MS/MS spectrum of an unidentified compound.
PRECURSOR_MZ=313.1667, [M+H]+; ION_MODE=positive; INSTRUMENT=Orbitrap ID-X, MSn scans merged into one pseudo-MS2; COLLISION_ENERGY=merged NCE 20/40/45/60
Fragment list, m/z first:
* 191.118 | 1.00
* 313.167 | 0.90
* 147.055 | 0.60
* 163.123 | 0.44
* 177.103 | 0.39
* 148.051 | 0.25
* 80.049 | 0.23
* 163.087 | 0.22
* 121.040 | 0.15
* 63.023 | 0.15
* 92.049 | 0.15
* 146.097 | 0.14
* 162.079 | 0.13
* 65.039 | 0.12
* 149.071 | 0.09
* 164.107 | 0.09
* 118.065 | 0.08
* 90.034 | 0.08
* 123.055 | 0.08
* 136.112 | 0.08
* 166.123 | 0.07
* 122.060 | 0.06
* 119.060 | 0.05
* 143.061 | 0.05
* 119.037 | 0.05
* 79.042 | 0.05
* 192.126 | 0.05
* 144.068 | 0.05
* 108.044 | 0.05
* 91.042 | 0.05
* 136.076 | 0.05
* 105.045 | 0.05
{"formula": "C17H20N4O2", "smiles": "CCN(CC)c1ccc(C=NNC(=O)c2ccncc2)c(O)c1", "name": "5-(diethylammonio)-2-{(E)-[2-(pyridin-4-ylcarbonyl)hydrazinylidene]methyl}phenolate"}
